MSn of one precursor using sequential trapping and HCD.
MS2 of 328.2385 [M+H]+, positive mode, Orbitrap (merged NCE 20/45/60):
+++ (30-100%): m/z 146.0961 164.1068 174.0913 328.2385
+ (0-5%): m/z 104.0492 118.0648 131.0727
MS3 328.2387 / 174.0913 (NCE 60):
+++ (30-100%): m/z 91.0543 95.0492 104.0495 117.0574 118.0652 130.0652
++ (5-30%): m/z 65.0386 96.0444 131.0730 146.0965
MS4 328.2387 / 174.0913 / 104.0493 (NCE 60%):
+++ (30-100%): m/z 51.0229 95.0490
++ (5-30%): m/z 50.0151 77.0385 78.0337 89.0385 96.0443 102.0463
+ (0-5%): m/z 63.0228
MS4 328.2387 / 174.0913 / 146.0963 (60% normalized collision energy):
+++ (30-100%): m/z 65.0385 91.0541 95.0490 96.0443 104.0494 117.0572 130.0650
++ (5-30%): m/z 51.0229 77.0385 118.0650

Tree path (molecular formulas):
C20H30N3O+, minus C9H18N2 gives C11H12NO+, minus C4H6O gives C7H6N+
C20H30N3O+, minus C9H18N2 gives C11H12NO+, minus CO gives C10H12N+
formula: C20H29N3O
smiles: c1(N2CCCC2)cccc(C(=O)N2CCCC(C3CCNC3)C2)c1
